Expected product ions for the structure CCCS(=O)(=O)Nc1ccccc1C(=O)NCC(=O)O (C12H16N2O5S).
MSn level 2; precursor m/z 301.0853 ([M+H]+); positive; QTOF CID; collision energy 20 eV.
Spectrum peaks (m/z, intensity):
INTENSE [>30%]: m/z 226.054
MODERATE [5-30%]: m/z 165.996; 194.070
